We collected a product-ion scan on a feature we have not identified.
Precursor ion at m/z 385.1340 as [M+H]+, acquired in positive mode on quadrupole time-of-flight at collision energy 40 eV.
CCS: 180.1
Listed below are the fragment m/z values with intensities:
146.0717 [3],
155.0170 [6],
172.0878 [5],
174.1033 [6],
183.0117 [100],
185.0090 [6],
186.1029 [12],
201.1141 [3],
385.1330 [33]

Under [M+H]+, neutral M equals 385.1340 - 1.0073 = 384.1267 Da.
Within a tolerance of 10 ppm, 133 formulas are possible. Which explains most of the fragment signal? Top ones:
C14H15F3N8O2 -0.7 ppm, 100%
C12H20N10OS2 +1.1 ppm, 100%
C17H25N2O4PS -1.4 ppm, 100%
C19H17F5N2O +1.6 ppm, 100%
C19H20N4O3S +2.9 ppm, 100%
Tie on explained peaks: C19H20N4O3S vs C14H15F3N8O2. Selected C19H20N4O3S at +2.9 ppm, RDBE 12.
Assign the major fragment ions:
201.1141 C11H13N4+, loss of C8H8O3S
186.1029 C11H12N3+, loss of C8H9NO3S
183.0117 C8H7O3S+, loss of C11H14N4
174.1033 C10H12N3+, loss of C9H9NO3S
172.0878 C10H10N3+, loss of C9H11NO3S
155.0170 C7H7O2S+, loss of C12H14N4O
Which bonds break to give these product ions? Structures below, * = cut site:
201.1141 *N1CCCC(c2nnc3ccccn23)C1
186.1029 *CCCC(C*)c1nnc2ccccn12
183.0117 *C(=O)c1cccc(S(C)(=O)=O)c1
155.0170 *c1cccc(S(C)(=O)=O)c1
Which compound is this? 1-(3-methanesulfonylbenzoyl)-3-{[1,2,4]triazolo[4,3-a]pyridin-3-yl}piperidine, C19H20N4O3S, SMILES n12ccccc1nnc2C1CCCN(C(=O)c2cccc(S(C)(=O)=O)c2)C1.
